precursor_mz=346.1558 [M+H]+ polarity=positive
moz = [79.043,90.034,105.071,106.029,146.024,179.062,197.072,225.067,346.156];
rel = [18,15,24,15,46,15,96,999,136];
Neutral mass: 345.1477. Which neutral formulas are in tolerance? C11H28N3O5PS (-0.6 ppm), C18H20FN3O3 (-1.0 ppm), C12H21FN7O2P (+2.0 ppm), C21H19N3O2 (+2.3 ppm), C10H19N9O5 (-6.9 ppm); 59 CHNOPSFCl formulas within 10 ppm. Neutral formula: C21H19N3O2. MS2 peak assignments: 225.067 C13H9N2O2+; 197.072 C12H9N2O+; 146.024 C8H4NO2+. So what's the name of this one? N-{2-[(1-phenylethyl)carbamoyl]phenyl}pyridine-4-carboxamide. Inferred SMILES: CC(NC(=O)c1ccccc1NC(=O)c1ccncc1)c1ccccc1. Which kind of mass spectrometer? Bruker timsTOF Pro 2. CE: stepped 20/40/60 eV. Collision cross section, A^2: 191.5.
